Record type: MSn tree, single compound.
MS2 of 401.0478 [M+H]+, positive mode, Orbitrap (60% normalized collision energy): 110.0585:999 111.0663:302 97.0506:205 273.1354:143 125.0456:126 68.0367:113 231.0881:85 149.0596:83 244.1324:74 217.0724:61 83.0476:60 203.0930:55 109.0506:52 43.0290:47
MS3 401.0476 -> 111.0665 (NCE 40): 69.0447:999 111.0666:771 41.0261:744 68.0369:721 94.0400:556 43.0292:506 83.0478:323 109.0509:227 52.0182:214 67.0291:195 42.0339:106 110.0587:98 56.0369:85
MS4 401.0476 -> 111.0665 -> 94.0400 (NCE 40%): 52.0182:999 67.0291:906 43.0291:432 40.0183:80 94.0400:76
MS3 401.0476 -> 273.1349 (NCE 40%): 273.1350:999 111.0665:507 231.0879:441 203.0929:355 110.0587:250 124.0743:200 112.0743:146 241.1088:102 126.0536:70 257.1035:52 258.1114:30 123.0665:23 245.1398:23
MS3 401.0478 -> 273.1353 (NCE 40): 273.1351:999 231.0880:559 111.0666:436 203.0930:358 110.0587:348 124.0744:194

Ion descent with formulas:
C14H18IN4O2+ -(C10H11IO2)-> C4H7N4+ -(H3N)-> C4H4N3+
C14H18IN4O2+ -(HI)-> C14H17N4O2+
C14H18IN4O2+ -(HI)-> C14H17N4O2+
1. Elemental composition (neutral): C14H17IN4O2
2. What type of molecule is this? Organooxygen compounds / Ethers
3. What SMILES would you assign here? COc1cc(C(C)C)c(Oc2cnc(N)nc2N)cc1I
